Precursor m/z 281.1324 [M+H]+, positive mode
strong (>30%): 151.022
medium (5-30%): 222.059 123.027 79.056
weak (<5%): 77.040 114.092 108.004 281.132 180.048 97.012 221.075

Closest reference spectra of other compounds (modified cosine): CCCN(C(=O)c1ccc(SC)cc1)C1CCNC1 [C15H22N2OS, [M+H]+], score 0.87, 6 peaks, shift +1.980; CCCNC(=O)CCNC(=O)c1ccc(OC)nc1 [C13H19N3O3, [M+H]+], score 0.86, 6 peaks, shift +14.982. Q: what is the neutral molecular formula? C14H20N2O2S. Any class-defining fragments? 77.040 = phenyl. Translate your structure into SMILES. CSc1ccc(C(=O)NCCC(=O)NC(C)C)cc1. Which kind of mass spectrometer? Bruker timsTOF Pro 2. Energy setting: stepped 20/40/60 eV. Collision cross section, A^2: 171.9.
